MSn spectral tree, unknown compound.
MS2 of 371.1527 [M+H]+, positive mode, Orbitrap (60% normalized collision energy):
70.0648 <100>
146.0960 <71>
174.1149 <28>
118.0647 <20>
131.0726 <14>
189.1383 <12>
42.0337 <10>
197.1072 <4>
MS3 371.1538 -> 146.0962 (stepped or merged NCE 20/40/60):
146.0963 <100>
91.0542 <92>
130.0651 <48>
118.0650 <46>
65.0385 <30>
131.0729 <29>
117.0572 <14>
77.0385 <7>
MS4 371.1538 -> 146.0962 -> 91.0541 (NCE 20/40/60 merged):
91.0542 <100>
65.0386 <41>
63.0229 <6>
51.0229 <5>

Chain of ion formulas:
C19H23N4O2S+ -(C9H11N3O2S)-> C10H12N+ -(C3H5N)-> C7H7+
formula: C19H22N4O2S
smiles: Cc1ccccc1N1CCN(CC2=NS(=O)(=O)c3ccccc3N2)CC1
